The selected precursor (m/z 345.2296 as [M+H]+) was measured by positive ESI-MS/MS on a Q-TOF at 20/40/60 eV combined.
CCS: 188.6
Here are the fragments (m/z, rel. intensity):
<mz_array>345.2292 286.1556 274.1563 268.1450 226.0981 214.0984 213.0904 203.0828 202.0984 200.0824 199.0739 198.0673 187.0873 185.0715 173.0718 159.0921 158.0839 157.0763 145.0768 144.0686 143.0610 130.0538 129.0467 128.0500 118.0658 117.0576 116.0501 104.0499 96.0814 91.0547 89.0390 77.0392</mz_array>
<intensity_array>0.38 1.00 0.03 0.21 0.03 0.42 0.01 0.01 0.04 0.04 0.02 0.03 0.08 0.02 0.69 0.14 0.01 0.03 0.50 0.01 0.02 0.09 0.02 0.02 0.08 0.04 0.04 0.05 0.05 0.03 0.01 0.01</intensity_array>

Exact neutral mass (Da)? 344.2212
Ion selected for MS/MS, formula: C19H29N4O2+
Assign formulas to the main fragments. 286.1556 C16H20N3O2+; 268.1450 C16H18N3O+; 214.0984 C12H12N3O+; 173.0718 C10H9N2O+; 145.0768 C9H9N2+
Looking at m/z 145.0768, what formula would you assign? C9H9N2+
Interpret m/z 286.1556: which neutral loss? C3H9N
What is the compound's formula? C19H28N4O2
In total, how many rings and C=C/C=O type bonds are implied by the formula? 8
Present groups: amide, alcohol, secondary amine, aniline nitrogen, nitrile, benzene ring, piperidine
Give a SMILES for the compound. CC(C)NC1(CO)CCN(C(=O)c2cc(C#N)cc(N(C)C)c2)CC1
Identify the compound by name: 3-(dimethylamino)-5-[4-(hydroxymethyl)-4-[(propan-2-yl)amino]piperidine-1-carbonyl]benzonitrile
